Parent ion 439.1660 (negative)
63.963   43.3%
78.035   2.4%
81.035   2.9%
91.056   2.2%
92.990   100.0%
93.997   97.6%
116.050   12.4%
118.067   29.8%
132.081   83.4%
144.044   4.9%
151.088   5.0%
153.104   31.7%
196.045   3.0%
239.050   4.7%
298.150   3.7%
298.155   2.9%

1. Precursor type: [M+HCOO]-
2. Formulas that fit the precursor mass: C10H28ClFN8O3S (+0.1 ppm), C18H26N4O4S (+0.8 ppm), C14H29ClF2N2O6 (-1.1 ppm), C20H30ClF3S (-7.8 ppm), C21H28ClFN2S (+8.2 ppm); 110 CHNOPSFCl formulas within 10 ppm
3. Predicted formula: C18H26N4O4S
4. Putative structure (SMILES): C1CC2C(=O)N(C)CC2N(C(=O)NCc2ccc(CS(=O)(=O)NC)cc2)C1
5. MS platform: Bruker timsTOF Pro 2
6. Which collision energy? 60 eV
7. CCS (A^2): 197.4
